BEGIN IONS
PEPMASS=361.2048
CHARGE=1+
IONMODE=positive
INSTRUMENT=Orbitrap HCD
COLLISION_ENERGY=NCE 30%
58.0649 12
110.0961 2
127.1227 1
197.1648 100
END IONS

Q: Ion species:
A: [M+H]+
Q: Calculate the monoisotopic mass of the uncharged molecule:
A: 360.1962
Q: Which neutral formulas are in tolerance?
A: C20H34Cl2O (-3.2 ppm), C19H25FN4O2 (+3.8 ppm), C15H30F2O7 (+4.3 ppm), C9H23F3N10O2 (+4.9 ppm); 24 CHNOPSFCl formulas within 5 ppm
Q: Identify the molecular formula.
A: C19H25FN4O2
Q: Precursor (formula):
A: C19H26FN4O2+
Q: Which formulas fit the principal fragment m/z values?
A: 197.1648 C11H21N2O+; 58.0649 C3H8N+
Q: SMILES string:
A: CC(C)C(=O)NCC1CCCN(Cc2nc(-c3ccc(F)cc3)no2)C1
